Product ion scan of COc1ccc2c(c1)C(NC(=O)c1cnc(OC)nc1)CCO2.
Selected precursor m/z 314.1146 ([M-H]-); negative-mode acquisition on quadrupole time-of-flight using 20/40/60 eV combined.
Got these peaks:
strong (>30%): 134.025 271.061 [C13H9N3O4-] 286.083 [C14H12N3O4-] 314.115 [C16H16N3O4-]
medium (5-30%): 94.017 [C4H2N2O-] 108.022 [C4H2N3O-] 109.041 [C5H5N2O-] 123.045 [C7H7O2-] 133.017 256.037
weak (<5%): 152.047 [C6H6N3O2-] 299.092 [C15H13N3O4-]
CCS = 176.5
